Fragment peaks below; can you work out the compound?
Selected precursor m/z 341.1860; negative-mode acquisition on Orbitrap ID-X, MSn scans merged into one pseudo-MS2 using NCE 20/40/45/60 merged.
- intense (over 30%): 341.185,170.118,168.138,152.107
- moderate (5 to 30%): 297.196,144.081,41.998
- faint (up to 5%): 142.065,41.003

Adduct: [M-H]-
Formula: C20H26N2O3
Smiles: O=C(O)CC1(CNC(=O)CCc2c[nH]c3ccccc23)CCCCC1
